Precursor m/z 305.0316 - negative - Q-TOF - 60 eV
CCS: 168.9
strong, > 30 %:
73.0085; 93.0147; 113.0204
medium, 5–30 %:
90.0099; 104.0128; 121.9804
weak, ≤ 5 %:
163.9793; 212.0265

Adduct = [M-H]-
Formula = C13H8F2N4OS
Groups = amide, nitrile, thioether, benzene ring, imidazole, aryl fluoride
Smiles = N#Cc1c(NC(=O)c2cccc(F)c2F)nc2n1CCS2
